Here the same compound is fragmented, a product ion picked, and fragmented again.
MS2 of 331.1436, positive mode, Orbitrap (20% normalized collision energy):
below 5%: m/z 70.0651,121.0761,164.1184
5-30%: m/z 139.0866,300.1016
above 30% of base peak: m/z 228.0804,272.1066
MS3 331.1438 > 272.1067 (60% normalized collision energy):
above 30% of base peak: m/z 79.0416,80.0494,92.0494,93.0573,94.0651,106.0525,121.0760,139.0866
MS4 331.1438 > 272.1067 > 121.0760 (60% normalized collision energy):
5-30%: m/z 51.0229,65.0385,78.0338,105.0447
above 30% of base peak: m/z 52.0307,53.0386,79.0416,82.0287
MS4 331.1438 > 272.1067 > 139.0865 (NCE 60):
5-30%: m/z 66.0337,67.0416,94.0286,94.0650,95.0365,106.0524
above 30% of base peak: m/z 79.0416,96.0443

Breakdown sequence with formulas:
C13H23N4O4S+ -(C2H5NO)-> C11H18N3O3S+ -(C4H9NO3S)-> C7H9N2+
Ion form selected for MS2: [M+H]+
Formula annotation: C13H22N4O4S
Best-matching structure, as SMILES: CCOCCNS(=O)(=O)c1cccc(N(C)CC(=O)NC)n1
